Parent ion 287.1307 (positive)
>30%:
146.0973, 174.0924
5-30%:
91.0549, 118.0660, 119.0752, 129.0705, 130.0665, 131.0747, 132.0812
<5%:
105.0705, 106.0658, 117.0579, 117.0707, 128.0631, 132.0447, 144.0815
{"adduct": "[M+H]+", "formula": "C15H15FN4O", "precursor_ion": "C15H16FN4O+", "groups": "lactam; benzene ring; pyrimidine; aryl fluoride", "name": "1-(3-{[(6-fluoropyrimidin-4-yl)amino]methyl}phenyl)pyrrolidin-2-one", "smiles": "O=C1CCCN1c1cccc(CNc2cc(F)ncn2)c1", "instrument": "Bruker timsTOF Pro 2", "collision_energy": "40 eV", "ccs": "160.8"}
